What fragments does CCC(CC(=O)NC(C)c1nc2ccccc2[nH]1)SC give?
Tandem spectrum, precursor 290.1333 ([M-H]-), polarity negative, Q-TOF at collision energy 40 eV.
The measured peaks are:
98.0616 [18] C5H8NO-, 117.0467 [30] C7H5N2-, 143.0618 [100] C9H7N2-, 160.0881 [98] C9H10N3-, 242.1315 [3] C14H16N3O-
CCS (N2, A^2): 175.6
